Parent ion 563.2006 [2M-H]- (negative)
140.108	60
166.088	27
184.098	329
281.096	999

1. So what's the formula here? C13H18N2O3S
2. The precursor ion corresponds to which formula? C26H35N4O6S2-
3. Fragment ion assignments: 281.096 C13H17N2O3S-, 184.098 C9H14NO3-, 140.108 C8H14NO-
4. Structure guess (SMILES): CN(Cc1cscn1)C(=O)C1CCCC(C(=O)O)C1
5. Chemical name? 3-{methyl[(1,3-thiazol-4-yl)methyl]carbamoyl}cyclohexane-1-carboxylic acid
6. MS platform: Bruker timsTOF Pro 2
7. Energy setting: stepped 20/40/60 eV
8. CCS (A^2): 232.0
